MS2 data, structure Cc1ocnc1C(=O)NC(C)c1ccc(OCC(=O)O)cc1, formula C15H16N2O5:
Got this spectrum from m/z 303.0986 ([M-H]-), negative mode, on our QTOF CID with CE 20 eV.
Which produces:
303.0992|18
245.0936|10
125.0358|22
119.0505|100
Collision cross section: 187.7
